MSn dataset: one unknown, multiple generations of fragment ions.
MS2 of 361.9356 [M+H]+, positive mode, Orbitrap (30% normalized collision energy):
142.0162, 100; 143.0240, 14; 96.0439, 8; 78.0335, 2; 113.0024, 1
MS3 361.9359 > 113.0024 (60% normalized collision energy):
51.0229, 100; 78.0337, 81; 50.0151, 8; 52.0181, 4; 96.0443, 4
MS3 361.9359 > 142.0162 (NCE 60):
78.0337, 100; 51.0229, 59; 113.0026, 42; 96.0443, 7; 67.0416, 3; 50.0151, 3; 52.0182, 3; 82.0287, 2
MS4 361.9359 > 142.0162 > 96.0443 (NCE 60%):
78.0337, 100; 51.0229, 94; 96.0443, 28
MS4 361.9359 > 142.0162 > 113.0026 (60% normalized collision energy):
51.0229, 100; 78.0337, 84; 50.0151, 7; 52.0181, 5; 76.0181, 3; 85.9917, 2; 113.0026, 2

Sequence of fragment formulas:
C11H10BrClN3O2S+ -(C6H5BrO2S)-> C5H5ClN3+ -(HN2)-> C5H4ClN+
{"formula": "C11H9BrClN3O2S", "smiles": "O=S(=O)(NNc1cccc(Cl)n1)c1ccc(Br)cc1", "name": "4-bromo-N'-(6-chloro-2-pyridinyl)benzenesulfonohydrazide"}
